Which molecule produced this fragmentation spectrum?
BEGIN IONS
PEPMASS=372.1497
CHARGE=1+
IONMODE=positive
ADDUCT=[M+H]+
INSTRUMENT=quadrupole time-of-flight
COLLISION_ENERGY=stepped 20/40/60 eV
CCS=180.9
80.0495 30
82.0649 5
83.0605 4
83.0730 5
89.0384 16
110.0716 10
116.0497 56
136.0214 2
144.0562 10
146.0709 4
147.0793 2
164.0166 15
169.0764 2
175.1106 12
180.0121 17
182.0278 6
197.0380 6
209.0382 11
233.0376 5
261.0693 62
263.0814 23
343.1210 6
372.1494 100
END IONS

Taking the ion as [M+H]+, the neutral mass is 372.1497 - 1.0073 = 371.1424 Da.
Accurate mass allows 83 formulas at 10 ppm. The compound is C18H21N5O2S (+2.2 ppm, 11 rings plus double bonds).
Proposed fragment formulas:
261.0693 C13H13N2O2S+, loss of C5H9N3
180.0121 C8H6NO2S+, loss of C10H16N4
116.0497 C8H6N+, loss of C10H16N4O2S
89.0384 C7H5+, loss of C11H17N5O2S
80.0495 C5H6N+, loss of C13H16N4O2S
In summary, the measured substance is Cc1cccc(S(=O)(=O)N2CCC(n3ncc4c3CNC4)CC2)c1C#N, of composition C18H21N5O2S.
